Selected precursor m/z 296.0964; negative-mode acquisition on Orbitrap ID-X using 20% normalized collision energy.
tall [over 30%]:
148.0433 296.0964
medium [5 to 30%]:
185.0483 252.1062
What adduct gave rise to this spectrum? [M-H]-. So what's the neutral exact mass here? 297.1035. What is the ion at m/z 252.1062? C13H18NO2S-. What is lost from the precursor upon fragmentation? CO2 (carbon dioxide) to 252.1062. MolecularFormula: C14H19NO4S. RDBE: 6. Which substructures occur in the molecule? carboxylic acid, sulfonamide, benzene ring. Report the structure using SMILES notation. C=CCC(C)NS(=O)(=O)c1cc(C(=O)O)cc(C)c1C.
